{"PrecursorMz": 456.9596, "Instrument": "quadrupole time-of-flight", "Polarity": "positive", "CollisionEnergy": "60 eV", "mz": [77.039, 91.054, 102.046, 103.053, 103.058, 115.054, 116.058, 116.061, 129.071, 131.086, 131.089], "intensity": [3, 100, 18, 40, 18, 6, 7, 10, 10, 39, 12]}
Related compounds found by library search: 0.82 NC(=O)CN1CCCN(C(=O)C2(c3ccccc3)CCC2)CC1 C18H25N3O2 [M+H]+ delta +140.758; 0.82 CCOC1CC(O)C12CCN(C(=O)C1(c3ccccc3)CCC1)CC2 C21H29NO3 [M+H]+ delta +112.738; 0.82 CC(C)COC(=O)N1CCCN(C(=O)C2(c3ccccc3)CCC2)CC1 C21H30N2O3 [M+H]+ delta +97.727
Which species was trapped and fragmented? [M+H]+
Molecular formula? C17H14BrClN2O4S
Can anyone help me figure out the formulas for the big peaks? 131.086 C10H11+; 103.053 C8H7+; 91.054 C7H7+
Any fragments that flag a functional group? 77.039 = phenyl
Please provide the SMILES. Clc1c(S(=O)(=O)NCC2(c3ccccc3)CC2)c(Br)cc2[nH]c(=O)oc12
What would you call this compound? 5-bromo-7-chloro-2-oxo-N-[(1-phenylcyclopropyl)methyl]-2,3-dihydro-1,3-benzoxazole-6-sulfonamide
